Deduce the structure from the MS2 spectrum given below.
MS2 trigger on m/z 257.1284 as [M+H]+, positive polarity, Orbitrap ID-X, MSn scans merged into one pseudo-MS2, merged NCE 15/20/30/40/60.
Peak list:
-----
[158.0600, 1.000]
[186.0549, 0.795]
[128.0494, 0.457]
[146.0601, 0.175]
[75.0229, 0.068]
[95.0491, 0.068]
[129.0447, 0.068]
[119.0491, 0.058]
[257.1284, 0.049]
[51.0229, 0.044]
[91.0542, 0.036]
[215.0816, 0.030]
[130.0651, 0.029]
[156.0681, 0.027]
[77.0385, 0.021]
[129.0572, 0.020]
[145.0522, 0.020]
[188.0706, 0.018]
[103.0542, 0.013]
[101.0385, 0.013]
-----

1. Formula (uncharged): C15H16N2O2
2. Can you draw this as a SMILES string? CC1CN(C(=O)COc2cccc3cccnc23)C1
